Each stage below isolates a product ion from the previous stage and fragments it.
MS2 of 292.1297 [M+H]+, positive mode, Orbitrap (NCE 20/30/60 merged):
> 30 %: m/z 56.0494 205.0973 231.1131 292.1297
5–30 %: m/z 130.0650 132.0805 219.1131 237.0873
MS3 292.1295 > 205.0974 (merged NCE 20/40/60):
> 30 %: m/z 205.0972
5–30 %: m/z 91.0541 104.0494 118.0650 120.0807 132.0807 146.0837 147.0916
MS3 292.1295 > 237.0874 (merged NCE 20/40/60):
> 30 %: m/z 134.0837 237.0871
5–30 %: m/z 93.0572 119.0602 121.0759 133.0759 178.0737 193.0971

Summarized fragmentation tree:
C14H18N3O4+ -(C3H5NO2)-> C11H13N2O2+
C14H18N3O4+ -(C3H5N)-> C11H13N2O4+
Formula: C14H17N3O4
Smiles: NCC1CN(c2ccc(N3CCOCC3=O)cc2)C(=O)O1
